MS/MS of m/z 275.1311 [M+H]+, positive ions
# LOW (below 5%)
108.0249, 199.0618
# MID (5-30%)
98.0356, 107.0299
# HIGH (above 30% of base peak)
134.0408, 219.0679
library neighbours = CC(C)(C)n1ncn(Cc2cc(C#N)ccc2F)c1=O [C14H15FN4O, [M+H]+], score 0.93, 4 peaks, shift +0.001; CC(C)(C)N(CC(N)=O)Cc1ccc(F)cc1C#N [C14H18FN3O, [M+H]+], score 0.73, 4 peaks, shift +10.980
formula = C14H15FN4O
precursor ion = C14H16FN4O+
smiles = CC(C)(C)n1ncn(Cc2ccc(F)c(C#N)c2)c1=O
name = 5-[(1-tert-butyl-5-oxo-4,5-dihydro-1H-1,2,4-triazol-4-yl)methyl]-2-fluorobenzonitrile
instrument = Bruker timsTOF Pro 2
collision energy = stepped 20/40/60 eV
ccs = 230.7
